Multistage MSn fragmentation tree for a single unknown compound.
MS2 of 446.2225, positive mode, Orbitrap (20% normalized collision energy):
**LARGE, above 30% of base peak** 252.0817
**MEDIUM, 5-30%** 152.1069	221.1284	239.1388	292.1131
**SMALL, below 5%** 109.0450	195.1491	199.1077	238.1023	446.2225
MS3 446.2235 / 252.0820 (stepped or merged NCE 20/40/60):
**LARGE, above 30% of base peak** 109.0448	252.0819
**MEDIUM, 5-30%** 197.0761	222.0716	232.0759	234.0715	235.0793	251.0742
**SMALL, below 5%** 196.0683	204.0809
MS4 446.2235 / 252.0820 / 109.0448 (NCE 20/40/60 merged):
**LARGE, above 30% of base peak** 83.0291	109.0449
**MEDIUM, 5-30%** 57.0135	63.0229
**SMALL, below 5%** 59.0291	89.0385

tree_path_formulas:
C27H29FN3O2+, minus C11H18N2O gives C16H11FNO+, minus C9H5NO gives C7H6F+
Q: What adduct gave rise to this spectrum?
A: [M+H]+
Q: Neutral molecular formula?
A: C27H28FN3O2
Q: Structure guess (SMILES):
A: O=C(c1cc2ccccc2n1Cc1ccccc1F)N1CCC2C(CCC(=O)N2C2CC2)C1
